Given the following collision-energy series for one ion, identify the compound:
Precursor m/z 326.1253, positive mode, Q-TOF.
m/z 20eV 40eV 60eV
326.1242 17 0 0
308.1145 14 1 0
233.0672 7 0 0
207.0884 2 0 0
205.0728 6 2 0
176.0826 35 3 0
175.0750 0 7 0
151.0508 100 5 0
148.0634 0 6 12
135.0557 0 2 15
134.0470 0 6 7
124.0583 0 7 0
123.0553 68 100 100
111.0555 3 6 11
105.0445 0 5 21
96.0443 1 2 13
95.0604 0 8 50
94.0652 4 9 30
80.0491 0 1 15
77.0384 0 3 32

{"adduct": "[M+H]+", "fragments": "308.1145 C16H14N5O2+, 176.0826 C9H10N3O+, 123.0553 C6H7N2O+, 111.0555 C5H7N2O+, 105.0445 C6H5N2+, 95.0604 C5H7N2+, 94.0652 C6H8N+, 77.0384 C6H5+", "formula": "C16H15N5O3", "smiles": "Cc1ccc(=O)n(Cc2nc(CC(=O)Nc3ccccc3)no2)n1"}
